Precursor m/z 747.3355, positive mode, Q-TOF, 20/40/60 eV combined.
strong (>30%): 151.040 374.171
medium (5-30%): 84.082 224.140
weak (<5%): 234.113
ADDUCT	[2M+H]+
FORMULA	C19H23N3O5
SMILES	COc1ccc(C(=O)N2CCCCC2c2nnc(C3CCCO3)o2)c(O)c1
